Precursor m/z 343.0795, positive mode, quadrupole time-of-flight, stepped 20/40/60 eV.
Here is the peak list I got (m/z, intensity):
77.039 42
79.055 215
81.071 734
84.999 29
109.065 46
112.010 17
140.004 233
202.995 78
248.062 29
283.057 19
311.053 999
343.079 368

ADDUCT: [M+H]+
FORMULA: C14H18N2O4S2
SMILES: COC1CCCC(c2nc(-c3ccsc3S(C)(=O)=O)no2)C1
